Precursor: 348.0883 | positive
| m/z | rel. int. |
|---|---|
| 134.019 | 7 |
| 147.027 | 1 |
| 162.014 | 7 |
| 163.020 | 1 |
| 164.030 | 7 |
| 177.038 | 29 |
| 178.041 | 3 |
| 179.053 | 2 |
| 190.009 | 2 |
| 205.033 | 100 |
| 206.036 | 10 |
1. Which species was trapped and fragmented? [M+H]+
2. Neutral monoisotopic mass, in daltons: 347.0803
3. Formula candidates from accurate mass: C15H14ClF4N3 (-0.6 ppm), C15H16F3NO3S (+2.1 ppm), C12H17N3O7S (+6.6 ppm); 92 CHNOPSFCl formulas within 10 ppm
4. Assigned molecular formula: C15H16F3NO3S
5. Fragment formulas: 134.019 C5H3F3N+
6. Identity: 5-methoxy-3-methyl-N-(4,4,4-trifluoro-3-hydroxybutyl)-1-benzothiophene-2-carboxamide
7. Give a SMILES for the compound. COc1ccc2sc(C(=O)NCCC(O)C(F)(F)F)c(C)c2c1
8. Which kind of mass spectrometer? Bruker timsTOF Pro 2
9. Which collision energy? 40 eV
10. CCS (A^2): 176.3
